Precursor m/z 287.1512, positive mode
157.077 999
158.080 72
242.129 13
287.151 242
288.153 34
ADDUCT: [M+H]+
CANDIDATE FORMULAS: C10H21F3N4S (+0.1 ppm), C15H18N4O2 (+3.3 ppm), C11H24ClFN2O3 (-7.1 ppm); 22 CHNOPSFCl formulas within 10 ppm
FORMULA: C15H18N4O2
FRAGMENTS: 157.077 C10H9N2+
SMILES: NC(=O)C1CN(Cc2ccn(-c3ccccc3)n2)CCO1
INSTRUMENT: Bruker timsTOF Pro 2
COLLISION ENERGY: 20 eV
